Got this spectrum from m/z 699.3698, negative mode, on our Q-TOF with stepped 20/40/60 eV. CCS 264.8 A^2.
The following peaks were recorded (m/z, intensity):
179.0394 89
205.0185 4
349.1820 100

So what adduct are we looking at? [2M-H]-. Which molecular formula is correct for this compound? C16H26N6OS. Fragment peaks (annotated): 349.1820 C16H25N6OS-; 205.0185 C8H5N4OS-; 179.0394 C7H7N4S-. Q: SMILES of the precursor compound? CC(C)CC(CN(C)C)NC(=O)NCc1nc(-c2cccs2)n[nH]1.
